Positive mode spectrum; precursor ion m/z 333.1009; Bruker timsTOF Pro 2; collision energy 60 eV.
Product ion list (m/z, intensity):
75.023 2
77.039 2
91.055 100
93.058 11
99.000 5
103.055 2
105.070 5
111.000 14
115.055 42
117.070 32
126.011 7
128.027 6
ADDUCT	[M+H]+
CANDIDATE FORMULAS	C8H19ClFN6O3P (+2.2 ppm), C17H17ClN2O3 (+2.6 ppm), C23H12N2O (-4.0 ppm), C10H11F3N8O2 (-6.3 ppm), C11H22Cl2N2O5 (+9.2 ppm); 82 CHNOPSFCl formulas within 10 ppm
FORMULA	C17H17ClN2O3
PRECURSOR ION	C17H18ClN2O3+
FRAGMENTS	117.070 C9H9+, 115.055 C9H7+, 91.055 C7H7+
SMILES	O=C(Nc1cccc(Cl)c1)C(=O)NC(CO)Cc1ccccc1
